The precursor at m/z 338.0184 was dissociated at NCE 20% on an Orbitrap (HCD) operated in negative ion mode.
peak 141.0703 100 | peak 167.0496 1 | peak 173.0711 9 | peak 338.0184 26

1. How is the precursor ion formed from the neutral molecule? [M-H]-
2. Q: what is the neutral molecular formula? C18H14BrNO
3. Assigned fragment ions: 141.0703 C11H9-
4. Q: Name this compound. N-(3-bromophenyl)-2-(2-naphthyl)acetamide
5. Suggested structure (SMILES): c1cccc2cc(CC(=O)Nc3cccc(Br)c3)ccc12
